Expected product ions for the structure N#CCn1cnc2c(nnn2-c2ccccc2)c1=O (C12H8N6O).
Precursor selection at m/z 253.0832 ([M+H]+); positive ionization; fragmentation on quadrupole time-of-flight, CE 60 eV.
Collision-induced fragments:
m/e|abundance
76.0314|16
77.0395|40
88.0185|8
88.0312|7
89.0391|39
102.0339|11
103.0421|100
114.0342|95
115.0417|52
116.0496|28
117.0571|6
126.0346|3
129.0454|37
131.0607|5
141.0448|16
142.0523|13
143.0367|4
143.0610|6
156.0558|20
184.0515|5
Collision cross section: 156.8
